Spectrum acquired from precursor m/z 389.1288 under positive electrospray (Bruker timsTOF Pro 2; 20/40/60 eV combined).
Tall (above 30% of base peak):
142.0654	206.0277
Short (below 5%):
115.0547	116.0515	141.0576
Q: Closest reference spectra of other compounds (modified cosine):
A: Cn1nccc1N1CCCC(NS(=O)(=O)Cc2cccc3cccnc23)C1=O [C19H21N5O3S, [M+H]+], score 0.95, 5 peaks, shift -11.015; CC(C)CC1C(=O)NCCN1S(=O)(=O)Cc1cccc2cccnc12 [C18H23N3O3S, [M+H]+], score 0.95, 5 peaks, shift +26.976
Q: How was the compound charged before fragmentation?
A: [M+H]+
Q: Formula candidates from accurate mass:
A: C18H20N4O4S (+2.6 ppm), C14H24Cl2F2N4O2 (-7.5 ppm), C15H22Cl2N6O2 (+8.7 ppm); 151 CHNOPSFCl formulas within 10 ppm
Q: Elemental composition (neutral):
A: C18H20N4O4S
Q: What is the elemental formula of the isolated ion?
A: C18H21N4O4S+
Q: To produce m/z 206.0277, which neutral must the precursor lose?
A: C8H13N3O2
Q: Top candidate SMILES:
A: Cc1noc(C2CCC(CNS(=O)(=O)Cc3cccc4cccnc34)O2)n1
Q: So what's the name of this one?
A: N-{[(2R,5S)-5-(3-methyl-1,2,4-oxadiazol-5-yl)oxolan-2-yl]methyl}-1-(quinolin-8-yl)methanesulfonamide
